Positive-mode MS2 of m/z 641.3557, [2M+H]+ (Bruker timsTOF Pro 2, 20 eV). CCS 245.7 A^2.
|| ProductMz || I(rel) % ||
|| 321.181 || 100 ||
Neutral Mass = 320.1736
Formula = C17H24N2O4
